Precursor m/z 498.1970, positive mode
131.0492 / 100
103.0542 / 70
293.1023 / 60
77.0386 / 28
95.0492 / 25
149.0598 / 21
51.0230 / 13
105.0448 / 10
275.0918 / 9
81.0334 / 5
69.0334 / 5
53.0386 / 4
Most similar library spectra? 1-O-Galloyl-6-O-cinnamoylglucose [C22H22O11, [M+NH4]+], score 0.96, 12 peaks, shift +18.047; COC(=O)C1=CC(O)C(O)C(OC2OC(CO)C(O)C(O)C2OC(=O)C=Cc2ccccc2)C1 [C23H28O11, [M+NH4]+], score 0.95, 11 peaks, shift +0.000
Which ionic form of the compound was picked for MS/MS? [M+NH4]+
Monoisotopic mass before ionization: 480.1632
Give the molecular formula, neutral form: C23H28O11
Formula, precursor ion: C23H32NO11+
What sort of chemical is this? Fatty Acyls / Fatty acyl glycosides
Which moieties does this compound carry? ester, alcohol, methoxy, glycoside, benzene ring
Candidate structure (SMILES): COC(=O)C1=CC(O)C(O)C(OC2OC(COC(=O)C=Cc3ccccc3)C(O)C(O)C2O)C1
Instrument: Orbitrap ID-X, MSn scans merged into one pseudo-MS2
CE: merged NCE 15/20/40/60
